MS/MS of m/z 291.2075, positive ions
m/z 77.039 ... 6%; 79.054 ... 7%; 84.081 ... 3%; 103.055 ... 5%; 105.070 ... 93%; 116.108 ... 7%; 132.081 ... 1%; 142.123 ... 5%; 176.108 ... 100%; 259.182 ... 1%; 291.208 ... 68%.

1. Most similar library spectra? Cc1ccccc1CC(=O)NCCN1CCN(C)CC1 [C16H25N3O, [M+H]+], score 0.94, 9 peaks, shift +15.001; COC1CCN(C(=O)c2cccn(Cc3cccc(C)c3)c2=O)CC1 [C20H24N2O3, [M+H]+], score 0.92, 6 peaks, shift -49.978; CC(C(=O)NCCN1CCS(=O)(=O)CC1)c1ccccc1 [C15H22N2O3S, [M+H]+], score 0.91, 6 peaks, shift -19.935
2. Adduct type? [M+H]+
3. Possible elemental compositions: C10H26N8S (+0.4 ppm), C17H26N2O2 (+2.7 ppm), C12H27ClN6 (+5.7 ppm), C10H23FN8O (+8.1 ppm), C12H24F2N6 (-9.7 ppm); 9 CHNOPSFCl formulas within 10 ppm
4. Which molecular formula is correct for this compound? C17H26N2O2
5. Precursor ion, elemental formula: C17H27N2O2+
6. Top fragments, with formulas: 176.108 C11H14NO+, 116.108 C6H14NO+, 105.070 C8H9+
7. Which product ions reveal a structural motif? 84.081 = tetrahydropyridinium (piperidine type); 77.039 = phenyl
8. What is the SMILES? COC1CCN(CCNC(=O)Cc2ccc(C)cc2)CC1
9. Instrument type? Bruker timsTOF Pro 2
10. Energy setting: 20/40/60 eV combined
11. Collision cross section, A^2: 175.0
